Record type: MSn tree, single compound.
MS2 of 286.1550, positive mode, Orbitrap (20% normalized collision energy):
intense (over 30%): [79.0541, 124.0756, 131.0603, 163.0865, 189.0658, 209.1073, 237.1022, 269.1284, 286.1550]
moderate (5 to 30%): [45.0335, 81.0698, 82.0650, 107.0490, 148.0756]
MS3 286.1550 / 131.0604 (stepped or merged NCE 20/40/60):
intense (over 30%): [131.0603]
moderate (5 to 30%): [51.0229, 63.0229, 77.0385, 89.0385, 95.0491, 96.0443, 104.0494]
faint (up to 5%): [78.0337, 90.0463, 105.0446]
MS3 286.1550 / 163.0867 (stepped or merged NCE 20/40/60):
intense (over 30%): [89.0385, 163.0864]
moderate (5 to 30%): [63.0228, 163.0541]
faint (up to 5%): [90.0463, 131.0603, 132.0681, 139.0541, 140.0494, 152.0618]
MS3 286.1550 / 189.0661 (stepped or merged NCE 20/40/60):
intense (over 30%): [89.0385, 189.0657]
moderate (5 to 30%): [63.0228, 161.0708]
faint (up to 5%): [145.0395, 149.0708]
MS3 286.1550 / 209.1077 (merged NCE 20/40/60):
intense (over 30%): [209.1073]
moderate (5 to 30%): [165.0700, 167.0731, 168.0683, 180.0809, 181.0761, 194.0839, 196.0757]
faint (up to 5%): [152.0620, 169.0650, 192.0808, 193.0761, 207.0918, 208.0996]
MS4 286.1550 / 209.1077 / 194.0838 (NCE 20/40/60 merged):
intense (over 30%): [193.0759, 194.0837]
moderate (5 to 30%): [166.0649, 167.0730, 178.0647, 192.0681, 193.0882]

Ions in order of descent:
C16H20N3O2+, minus C8H13NO2 gives C8H7N2+
C16H20N3O2+, minus C7H9NO gives C9H11N2O+
C16H20N3O2+, minus C6H11N gives C10H9N2O2+
C16H20N3O2+, minus C2H7NO2 gives C14H13N2+, minus CH3 gives C13H10N2+
ADDUCT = [M+H]+
FORMULA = C16H19N3O2
SMILES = COCc1ccc(-c2noc(C3CC(N)C4CC34)n2)cc1
